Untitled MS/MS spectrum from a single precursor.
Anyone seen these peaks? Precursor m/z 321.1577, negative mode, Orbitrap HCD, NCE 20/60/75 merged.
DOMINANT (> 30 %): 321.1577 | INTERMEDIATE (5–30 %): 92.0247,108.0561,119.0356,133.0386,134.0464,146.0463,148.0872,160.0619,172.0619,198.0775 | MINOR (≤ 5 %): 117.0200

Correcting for [M-H]-, the parent compound comes out at 321.1577 + 1.0073 = 322.1650 Da.
Within 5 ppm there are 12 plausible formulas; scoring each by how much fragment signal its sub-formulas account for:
C16H18N8 -1.4 ppm, 100%
C15H22N4O4 +2.7 ppm, 37%
C13H19FN8O -5.0 ppm, 100%
Coverage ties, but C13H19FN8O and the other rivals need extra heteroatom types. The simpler C16H18N8 is right (-1.4 ppm; RDBE 12).
Identify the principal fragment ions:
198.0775 C10H8N5-, loss of C6H9N3
172.0619 C8H6N5-, loss of C8H11N3
160.0619 C7H6N5-, loss of C9H11N3
134.0464 C5H4N5-, loss of C11H13N3; deprotonated adenine
133.0386 C5H3N5-, loss of C11H14N3
108.0561 C5H6N3-, loss of C11H11N5
92.0247 C4H2N3-, loss of C12H15N5
Fragmentation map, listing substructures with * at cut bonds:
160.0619 *CN(C*)c1ncnc2nc[nH]c12
134.0464 *N(*)c1ncnc2nc[nH]c12
133.0386 *N(*)c1ncnc2nc[nH]c12
108.0561 *N(*)c1cc(C)ncn1
The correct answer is 6-[5-(6-methylpyrimidin-4-yl)-octahydropyrrolo[3,4-c]pyrrol-2-yl]-9H-purine, C16H18N8, SMILES Cc1cc(N2CC3CN(c4ncnc5nc[nH]c45)CC3C2)ncn1.
